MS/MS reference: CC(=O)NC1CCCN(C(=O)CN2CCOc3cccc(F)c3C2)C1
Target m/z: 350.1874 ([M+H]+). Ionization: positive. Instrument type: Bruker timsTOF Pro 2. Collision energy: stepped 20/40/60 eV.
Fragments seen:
m/z (Th) = 123.0607 151.0558 153.0713 180.0823 350.1881
intensity = 11 6 5 100 44
